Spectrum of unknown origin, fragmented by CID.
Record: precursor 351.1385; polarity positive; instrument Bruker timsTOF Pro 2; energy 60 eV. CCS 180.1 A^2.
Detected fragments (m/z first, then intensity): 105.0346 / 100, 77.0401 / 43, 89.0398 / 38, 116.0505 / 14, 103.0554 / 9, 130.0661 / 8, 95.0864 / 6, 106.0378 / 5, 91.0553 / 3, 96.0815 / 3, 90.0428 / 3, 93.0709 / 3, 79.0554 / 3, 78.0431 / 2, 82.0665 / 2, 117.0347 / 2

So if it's [M+H]+, the molecule itself is 351.1385 - 1.0073 = 350.1312 Da.
Note: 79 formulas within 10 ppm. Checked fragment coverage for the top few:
C12H17F3N6O3 -0.6 ppm, 100%
C15H16F2N6O2 +2.7 ppm, 100%
C17H22N2O4S +3.4 ppm, 100%
C9H18F4N6O4 -3.8 ppm, 100%
C17H22N2O4S or C12H17F3N6O3? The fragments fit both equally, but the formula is C17H22N2O4S (+3.4 ppm, RDBE 8).
Going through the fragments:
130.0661 C9H8N+, loss of C8H15NO4S
116.0505 C8H6N+, loss of C9H17NO4S
96.0815 C6H10N+, loss of C11H13NO4S
95.0864 C7H11+, loss of C10H12N2O4S
77.0401 C6H5+, loss of C11H18N2O4S; phenyl
Substructure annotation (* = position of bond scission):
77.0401 *c1ccccc1
Compound: Cc1nc(S(=O)(=O)NCC2CCOC(C)C2)c(-c2ccccc2)o1; Formula: C17H22N2O4S
